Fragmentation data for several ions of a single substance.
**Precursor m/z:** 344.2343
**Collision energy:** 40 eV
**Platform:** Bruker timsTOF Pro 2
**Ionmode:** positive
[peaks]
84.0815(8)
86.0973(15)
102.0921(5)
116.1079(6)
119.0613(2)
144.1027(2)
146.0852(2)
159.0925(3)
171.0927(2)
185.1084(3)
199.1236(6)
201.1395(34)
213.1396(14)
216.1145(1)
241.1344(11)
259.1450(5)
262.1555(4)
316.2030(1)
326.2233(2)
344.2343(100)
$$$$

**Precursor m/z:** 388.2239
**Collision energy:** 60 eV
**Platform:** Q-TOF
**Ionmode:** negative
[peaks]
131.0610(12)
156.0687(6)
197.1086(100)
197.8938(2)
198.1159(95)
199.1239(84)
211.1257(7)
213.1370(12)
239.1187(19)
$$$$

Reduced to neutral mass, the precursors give 343.2270 from 344.2343 as [M+H]+; 343.2257 from 388.2239 as [M+HCOO]-.
Chemical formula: C20H29N3O2
Assign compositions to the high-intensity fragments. from the [M+HCOO]- precursor, 239.1187 C15H15N2O-, 211.1257 C14H15N2-, 199.1239 C13H15N2-, 197.1086 C13H13N2-, 131.0610 C8H7N2-
Write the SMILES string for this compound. CCN(CC(C)O)C(=O)Cn1c(C2CCCCC2)nc2ccccc21
